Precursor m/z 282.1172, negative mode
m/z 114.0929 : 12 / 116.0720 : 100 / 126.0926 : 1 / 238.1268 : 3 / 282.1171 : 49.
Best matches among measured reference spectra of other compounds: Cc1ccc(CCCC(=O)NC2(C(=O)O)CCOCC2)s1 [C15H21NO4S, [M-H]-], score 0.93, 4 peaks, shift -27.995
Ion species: [M-H]-
Mass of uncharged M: 283.1242
What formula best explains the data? C14H21NO3S
Formula, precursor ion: C14H20NO3S-
MS2 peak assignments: 116.0720 C5H10NO2-, 114.0929 C6H12NO-
Which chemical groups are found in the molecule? carboxylic acid, amide, thiophene
Can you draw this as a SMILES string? Cc1ccc(CCCC(=O)NC(C(=O)O)C(C)C)s1
Can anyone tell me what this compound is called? 3-methyl-2-[4-(5-methylthiophen-2-yl)butanamido]butanoic acid
Instrument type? Bruker timsTOF Pro 2
Collision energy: stepped 20/40/60 eV
Collision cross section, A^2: 174.2
